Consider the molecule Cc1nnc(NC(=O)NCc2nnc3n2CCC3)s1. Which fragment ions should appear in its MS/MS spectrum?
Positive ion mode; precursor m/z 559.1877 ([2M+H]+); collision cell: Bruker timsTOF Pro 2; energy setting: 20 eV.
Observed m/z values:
  116.026(2) <C3H6N3S+>
  139.098(3) <C6H11N4+>
  165.079(8)
  280.099(100) <C10H14N7OS+>
